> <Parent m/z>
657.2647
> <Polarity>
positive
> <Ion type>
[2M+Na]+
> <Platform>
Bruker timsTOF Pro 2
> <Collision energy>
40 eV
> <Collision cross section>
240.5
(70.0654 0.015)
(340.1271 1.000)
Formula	C16H19N3O4
Smiles	COc1ccc(OCCC(=O)N2CCCC2c2ncon2)cc1
